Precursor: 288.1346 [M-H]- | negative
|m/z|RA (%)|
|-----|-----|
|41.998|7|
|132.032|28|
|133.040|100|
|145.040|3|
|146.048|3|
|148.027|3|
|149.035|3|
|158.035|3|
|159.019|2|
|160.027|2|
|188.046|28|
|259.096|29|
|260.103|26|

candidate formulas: C12H23ClF3NO (-0.5 ppm), C15H19N3O3 (-2.6 ppm), C7H21ClFN7O2 (-3.6 ppm); 10 CHNOPSFCl formulas within 5 ppm
formula: C15H19N3O3
diagnostic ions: 41.998 = cyanate
groups: amide, benzene ring, imidazole
smiles: CCOc1nc2ccc(C(=O)NCC3CCCO3)cc2[nH]1
name: 2-ethoxy-N-[(oxolan-2-yl)methyl]-1H-1,3-benzodiazole-5-carboxamide
instrument: Orbitrap ID-X
collision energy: NCE 60
